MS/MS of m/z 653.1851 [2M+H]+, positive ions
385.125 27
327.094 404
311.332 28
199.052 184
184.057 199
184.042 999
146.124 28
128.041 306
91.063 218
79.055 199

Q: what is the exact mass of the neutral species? 326.0901. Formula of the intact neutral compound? C15H16F2N2O2S. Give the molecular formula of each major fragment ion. 184.042 C8H10NO2S+. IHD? 8. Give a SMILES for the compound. CNS(=O)(=O)c1cccc(CNCc2cc(F)ccc2F)c1. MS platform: Bruker timsTOF Pro 2. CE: 20/40/60 eV combined. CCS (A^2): 227.1.
